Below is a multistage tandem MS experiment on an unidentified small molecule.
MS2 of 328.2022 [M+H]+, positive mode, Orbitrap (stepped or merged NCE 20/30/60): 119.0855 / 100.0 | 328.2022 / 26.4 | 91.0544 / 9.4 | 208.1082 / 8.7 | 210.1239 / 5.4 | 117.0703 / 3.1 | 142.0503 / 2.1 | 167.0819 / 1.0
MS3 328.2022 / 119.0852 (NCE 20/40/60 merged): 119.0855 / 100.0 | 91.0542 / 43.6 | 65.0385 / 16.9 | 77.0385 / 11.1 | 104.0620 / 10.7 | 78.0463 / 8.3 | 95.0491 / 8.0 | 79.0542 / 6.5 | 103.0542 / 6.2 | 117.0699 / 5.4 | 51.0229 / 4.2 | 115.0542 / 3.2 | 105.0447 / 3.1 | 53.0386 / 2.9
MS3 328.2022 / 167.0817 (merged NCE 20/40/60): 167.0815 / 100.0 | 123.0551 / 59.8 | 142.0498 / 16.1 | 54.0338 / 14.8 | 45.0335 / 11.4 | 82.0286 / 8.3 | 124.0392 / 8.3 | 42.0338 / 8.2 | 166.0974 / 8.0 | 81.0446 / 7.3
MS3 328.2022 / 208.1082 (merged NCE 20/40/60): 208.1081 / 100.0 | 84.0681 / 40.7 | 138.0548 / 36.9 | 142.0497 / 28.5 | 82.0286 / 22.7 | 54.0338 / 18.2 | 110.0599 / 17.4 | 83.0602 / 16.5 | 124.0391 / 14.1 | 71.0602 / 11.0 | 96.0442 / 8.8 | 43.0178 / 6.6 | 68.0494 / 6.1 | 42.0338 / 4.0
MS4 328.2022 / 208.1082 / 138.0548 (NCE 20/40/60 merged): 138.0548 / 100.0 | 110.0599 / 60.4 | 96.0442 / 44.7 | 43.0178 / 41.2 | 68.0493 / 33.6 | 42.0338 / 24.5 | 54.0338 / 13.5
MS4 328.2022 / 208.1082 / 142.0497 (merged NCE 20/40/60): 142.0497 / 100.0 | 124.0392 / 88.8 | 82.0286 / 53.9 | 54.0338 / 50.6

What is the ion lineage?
C19H26N3O2+, minus C10H15N3O2 gives C9H11+
C19H26N3O2+, minus C11H15N gives C8H11N2O2+
C19H26N3O2+, minus C9H12 gives C10H14N3O2+, minus C3H6N2 gives C7H8NO2+
{"formula": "C19H25N3O2", "smiles": "Cc1nc(C(=O)N2CCN(Cc3ccc(C)c(C)c3)CC2)c(C)o1", "name": "1-(2,5-DIMETHYL-1,3-OXAZOLE-4-CARBONYL)-4-[(3,4-DIMETHYLPHENYL)METHYL]PIPERAZINE"}
